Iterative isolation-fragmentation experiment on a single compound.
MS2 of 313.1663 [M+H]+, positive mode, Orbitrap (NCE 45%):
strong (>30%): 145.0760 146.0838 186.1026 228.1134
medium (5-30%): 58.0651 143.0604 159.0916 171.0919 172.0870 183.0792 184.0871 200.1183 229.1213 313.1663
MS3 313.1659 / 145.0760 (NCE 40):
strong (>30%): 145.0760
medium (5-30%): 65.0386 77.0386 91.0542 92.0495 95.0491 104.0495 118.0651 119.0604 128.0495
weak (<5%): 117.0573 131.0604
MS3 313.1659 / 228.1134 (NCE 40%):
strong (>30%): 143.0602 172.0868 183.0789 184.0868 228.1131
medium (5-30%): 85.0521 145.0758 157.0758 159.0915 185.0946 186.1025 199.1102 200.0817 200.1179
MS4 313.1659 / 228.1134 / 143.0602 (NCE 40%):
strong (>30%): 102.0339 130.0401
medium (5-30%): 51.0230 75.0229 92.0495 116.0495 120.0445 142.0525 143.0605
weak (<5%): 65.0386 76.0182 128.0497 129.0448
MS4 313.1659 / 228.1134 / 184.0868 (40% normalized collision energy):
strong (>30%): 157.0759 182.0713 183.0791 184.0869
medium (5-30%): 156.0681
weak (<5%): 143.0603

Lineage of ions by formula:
C17H21N4O2+, minus C8H12N2O2 gives C9H9N2+
C17H21N4O2+, minus C4H7NO gives C13H14N3O+, minus C4H7NO gives C9H7N2+
C17H21N4O2+, minus C4H7NO gives C13H14N3O+, minus C2H4O gives C11H10N3+
FORMULA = C17H20N4O2
SMILES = C1(C(=O)NC2CC2)CN(c2nc3ccccc3nc2C)CCO1
